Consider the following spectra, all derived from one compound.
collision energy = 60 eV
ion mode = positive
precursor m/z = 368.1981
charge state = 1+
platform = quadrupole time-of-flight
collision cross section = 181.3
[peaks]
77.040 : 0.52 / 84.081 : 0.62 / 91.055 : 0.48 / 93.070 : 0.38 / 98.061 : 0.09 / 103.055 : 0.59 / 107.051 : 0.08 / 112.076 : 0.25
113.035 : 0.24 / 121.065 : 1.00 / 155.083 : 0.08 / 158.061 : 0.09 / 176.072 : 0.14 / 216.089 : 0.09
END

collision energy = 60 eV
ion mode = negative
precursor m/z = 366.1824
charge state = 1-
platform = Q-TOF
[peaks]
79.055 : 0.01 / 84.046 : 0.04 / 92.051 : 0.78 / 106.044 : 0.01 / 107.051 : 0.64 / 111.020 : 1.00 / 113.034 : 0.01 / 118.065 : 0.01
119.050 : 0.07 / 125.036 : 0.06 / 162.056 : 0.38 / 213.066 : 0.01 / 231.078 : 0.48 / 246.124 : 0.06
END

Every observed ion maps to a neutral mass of 367.1908 from 368.1981 as [M+H]+; 367.1897 from 366.1824 as [M-H]-.
Which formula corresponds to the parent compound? C21H25N3O3. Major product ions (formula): from the [M+H]+ precursor, 121.065 C8H9O+, 103.055 C8H7+, 91.055 C7H7+, 84.081 C5H10N+, 77.040 C6H5+. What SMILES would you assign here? CN(C(=O)NCCc1cccc(O)c1)C1CCCN(c2ccccc2)C1=O. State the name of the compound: 1-[2-(3-hydroxyphenyl)ethyl]-3-methyl-3-(2-oxo-1-phenylpiperidin-3-yl)urea.
